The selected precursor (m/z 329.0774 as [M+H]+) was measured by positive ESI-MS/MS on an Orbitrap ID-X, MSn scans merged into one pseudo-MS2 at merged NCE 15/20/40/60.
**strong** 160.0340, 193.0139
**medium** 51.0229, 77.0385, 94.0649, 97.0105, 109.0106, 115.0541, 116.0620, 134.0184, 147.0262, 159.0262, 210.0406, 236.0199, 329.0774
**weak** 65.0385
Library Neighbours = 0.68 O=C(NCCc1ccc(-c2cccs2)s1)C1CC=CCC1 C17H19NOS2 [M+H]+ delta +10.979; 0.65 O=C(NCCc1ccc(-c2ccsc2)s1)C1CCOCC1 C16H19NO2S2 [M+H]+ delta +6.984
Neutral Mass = 328.0704
Formula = C17H16N2OS2
Fragments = 210.0406 C10H12NS2+; 193.0139 C10H9S2+; 94.0649 C6H8N+
Diagnostic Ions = 77.0385 = phenyl
Groups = urea; benzene ring; thiophene
Smiles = O=C(NCCc1ccc(-c2cccs2)s1)Nc1ccccc1
